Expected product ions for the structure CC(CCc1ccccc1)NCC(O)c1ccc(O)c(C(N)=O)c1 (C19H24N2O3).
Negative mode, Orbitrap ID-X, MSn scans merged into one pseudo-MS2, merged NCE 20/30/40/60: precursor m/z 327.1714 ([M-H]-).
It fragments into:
30-100%: 309.1595, 327.1697, 291.1490
5-30%: 175.0510, 41.9982, 176.0588, 131.0374, 157.0405, 132.0452
